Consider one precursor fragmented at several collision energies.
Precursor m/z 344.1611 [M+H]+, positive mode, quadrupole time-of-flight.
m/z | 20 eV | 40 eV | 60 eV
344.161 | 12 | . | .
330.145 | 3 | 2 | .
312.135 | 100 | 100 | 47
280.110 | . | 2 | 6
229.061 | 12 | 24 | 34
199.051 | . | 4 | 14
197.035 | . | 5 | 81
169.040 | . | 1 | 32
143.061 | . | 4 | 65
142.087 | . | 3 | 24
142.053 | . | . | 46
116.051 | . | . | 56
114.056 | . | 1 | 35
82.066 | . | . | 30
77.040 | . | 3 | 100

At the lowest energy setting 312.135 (C17H18N3O3+) is the base peak; at the highest, 77.040 (C6H5+) is.
Product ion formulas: 312.135 C17H18N3O3+; 229.061 C12H9N2O3+; 199.051 C11H7N2O2+; 197.035 C11H5N2O2+; 169.040 C10H5N2O+; 143.061 C9H7N2+; 142.087 C7H12NO2+; 142.053 C9H6N2+
Write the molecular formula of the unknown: C18H21N3O4
Top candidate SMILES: COC(=O)c1cc(C(=O)N2CCC(OC)CC2)n(-c2ccccc2)n1
What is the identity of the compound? methyl 5-(4-methoxypiperidine-1-carbonyl)-1-phenyl-1H-pyrazole-3-carboxylate
